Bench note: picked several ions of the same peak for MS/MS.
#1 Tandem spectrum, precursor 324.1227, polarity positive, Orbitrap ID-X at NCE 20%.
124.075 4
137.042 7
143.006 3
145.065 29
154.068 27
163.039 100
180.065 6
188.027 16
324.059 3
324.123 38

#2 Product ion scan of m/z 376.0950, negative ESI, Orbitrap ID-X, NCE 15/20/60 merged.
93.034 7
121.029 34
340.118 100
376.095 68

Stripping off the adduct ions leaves 341.1260 from 324.1227 as [M+H-H2O]+; 341.1256 from 376.0950 as [M+Cl]-.
Q: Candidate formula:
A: C19H19NO5
Q: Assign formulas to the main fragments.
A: from the [M+Cl]- precursor, 340.118 C19H18NO5-; 121.029 C7H5O2-; 93.034 C6H5O-
Q: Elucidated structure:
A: COC(=O)c1ccc(C(=O)NCC2(O)CCOc3ccccc32)cc1
